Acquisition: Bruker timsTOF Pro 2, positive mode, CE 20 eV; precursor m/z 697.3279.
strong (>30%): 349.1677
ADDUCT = [2M+H]+
NEUTRAL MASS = 348.1598
FORMULA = C17H21FN4O3
RDBE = 9
